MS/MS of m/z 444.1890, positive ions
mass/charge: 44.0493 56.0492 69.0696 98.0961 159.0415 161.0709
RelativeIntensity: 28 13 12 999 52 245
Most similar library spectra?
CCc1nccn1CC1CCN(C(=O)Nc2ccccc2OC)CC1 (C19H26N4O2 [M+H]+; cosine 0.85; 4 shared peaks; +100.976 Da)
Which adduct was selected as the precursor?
[M+H]+
Write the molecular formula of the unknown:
C24H24F3N3O2
Q: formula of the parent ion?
C24H25F3N3O2+
Product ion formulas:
161.0709 C9H9N2O+, 159.0415 C8H6F3+, 98.0961 C6H12N+
The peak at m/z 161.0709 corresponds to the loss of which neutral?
C15H16F3NO
Elucidated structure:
FC(F)(F)c1cccc(CC(=O)N2CCC(Cn3c(C)nc4ccccc4c3=O)CC2)c1
What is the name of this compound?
2-methyl-3-[(1-{2-[3-(trifluoromethyl)phenyl]acetyl}piperidin-4-yl)methyl]-3,4-dihydroquinazolin-4-one
Which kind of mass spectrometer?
Orbitrap ID-X
CE:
60% (normalized)
